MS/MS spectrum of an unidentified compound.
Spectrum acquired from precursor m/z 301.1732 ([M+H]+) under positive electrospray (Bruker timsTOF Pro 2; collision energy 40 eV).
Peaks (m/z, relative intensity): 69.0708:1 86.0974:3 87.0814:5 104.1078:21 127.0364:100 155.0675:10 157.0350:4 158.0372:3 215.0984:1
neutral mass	300.1649
precursor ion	C15H23F2N2O2+
fragments	155.0675 C9H9F2+; 127.0364 C7H5F2+; 104.1078 C5H14NO+; 87.0814 C5H11O+
formula	C15H22F2N2O2
rdbe	5
groups	alcohol; urea; benzene ring; aryl fluoride
smiles	CC(CNC(=O)NC(C)C(C)CO)c1ccc(F)c(F)c1
name	1-[2-(3,4-difluorophenyl)propyl]-3-(4-hydroxy-3-methylbutan-2-yl)urea
